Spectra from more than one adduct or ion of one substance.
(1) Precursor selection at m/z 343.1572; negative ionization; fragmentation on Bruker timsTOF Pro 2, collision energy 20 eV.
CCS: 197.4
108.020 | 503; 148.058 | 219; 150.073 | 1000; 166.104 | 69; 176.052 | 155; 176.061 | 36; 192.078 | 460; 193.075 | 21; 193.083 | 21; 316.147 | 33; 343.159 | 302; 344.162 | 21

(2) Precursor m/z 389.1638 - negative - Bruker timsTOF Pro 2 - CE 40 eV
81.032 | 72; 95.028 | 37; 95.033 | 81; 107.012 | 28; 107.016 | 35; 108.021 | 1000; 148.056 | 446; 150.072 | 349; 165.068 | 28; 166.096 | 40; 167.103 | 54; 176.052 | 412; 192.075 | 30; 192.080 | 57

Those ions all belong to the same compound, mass 344.1645 from 343.1572 as [M-H]-; 344.1656 from 389.1638 as [M+HCOO]-.
1. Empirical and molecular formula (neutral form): C18H21FN4O2
2. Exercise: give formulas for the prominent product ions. from the [M-H]- precursor, 192.078 C9H10N3O2-, 176.052 C10H7FNO-, 150.073 C9H9FN-, 148.058 C9H7FN-, 108.020 C4H2N3O-
3. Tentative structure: O=C(Nc1cnn(CC2CCCO2)c1)NC1CC1c1cccc(F)c1
